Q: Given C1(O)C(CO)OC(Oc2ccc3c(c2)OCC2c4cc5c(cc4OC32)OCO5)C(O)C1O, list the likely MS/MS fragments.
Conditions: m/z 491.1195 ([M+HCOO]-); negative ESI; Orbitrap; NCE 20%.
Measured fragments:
strong (>30%): 44.998 [CHO2-] 283.060
weak (<5%): 491.119
